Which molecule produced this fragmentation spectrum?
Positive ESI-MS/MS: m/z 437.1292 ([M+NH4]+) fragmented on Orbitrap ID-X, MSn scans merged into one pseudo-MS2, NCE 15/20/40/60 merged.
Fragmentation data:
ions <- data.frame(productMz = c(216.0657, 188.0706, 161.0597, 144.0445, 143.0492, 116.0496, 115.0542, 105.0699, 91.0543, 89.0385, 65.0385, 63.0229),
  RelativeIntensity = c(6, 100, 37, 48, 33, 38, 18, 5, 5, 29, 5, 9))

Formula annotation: C19H18FN3O5S. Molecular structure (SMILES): c1(F)ccc(NC(=O)C(C)N2C(=O)c3ccc(C)cc3C2=O)cc1NS(C)(=O)=O.
